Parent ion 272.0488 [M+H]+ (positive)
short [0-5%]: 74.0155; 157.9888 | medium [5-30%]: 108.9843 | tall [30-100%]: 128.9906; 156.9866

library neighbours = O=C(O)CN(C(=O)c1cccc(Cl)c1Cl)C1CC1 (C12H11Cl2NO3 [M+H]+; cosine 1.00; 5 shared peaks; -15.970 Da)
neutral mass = 271.0411
candidate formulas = C13H9N3O2S (-0.1 ppm), C7H8F3N3O5 (-0.3 ppm), C12H11ClFNO3 (+1.4 ppm); 32 CHNOPSFCl formulas within 10 ppm
formula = C12H11ClFNO3
smiles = Clc1c(F)cccc1C(=O)N(CC(=O)O)C1CC1
instrument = Bruker timsTOF Pro 2
collision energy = 20/40/60 eV combined
ccs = 150.5
